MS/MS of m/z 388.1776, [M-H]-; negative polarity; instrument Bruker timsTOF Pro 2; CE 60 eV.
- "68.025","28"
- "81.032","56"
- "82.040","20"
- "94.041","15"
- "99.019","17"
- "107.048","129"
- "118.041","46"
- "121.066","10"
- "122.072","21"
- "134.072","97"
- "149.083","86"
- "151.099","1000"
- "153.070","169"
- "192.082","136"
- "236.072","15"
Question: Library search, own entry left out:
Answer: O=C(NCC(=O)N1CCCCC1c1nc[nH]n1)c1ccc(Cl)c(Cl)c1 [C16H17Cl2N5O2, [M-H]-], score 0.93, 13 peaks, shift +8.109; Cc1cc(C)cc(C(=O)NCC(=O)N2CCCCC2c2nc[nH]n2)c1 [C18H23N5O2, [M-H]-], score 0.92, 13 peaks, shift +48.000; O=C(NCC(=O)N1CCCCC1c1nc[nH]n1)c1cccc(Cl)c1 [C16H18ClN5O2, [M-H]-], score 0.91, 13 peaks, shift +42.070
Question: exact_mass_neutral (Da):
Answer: 389.1852
Question: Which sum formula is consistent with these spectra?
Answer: C22H23N5O2
Question: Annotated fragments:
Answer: 192.082 C14H10N-, 153.070 C12H9-, 151.099 C7H11N4-, 149.083 C7H9N4-, 134.072 C7H8N3-, 118.041 C6H4N3-
Question: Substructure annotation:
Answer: amide, benzene ring, piperidine
Question: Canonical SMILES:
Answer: O=C(NCC(=O)N1CCCCC1c1nc[nH]n1)c1ccc(-c2ccccc2)cc1
